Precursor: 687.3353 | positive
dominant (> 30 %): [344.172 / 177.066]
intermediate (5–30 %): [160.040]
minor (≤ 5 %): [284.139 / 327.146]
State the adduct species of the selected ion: [2M+H]+
Formula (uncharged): C17H21N5O3
Molecular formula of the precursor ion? C34H43N10O6+
Main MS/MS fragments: 344.172 C17H22N5O3+, 284.139 C16H18N3O2+, 177.066 C9H9N2O2+, 160.040 C9H6NO2+
SMILES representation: c1cc(C(=O)N2CCC(c3nc(C)no3)CC2)ccc1CNC(N)=O
Give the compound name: ({4-[4-(3-methyl-1,2,4-oxadiazol-5-yl)piperidine-1-carbonyl]phenyl}methyl)urea
MS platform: Bruker timsTOF Pro 2
CE: 20/40/60 eV combined
CCS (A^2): 256.6
